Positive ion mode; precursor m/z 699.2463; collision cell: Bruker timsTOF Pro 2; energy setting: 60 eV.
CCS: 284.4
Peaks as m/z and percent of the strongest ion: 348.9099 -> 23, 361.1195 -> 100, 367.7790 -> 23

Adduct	[2M+Na]+
Formula	C16H22N2O4S
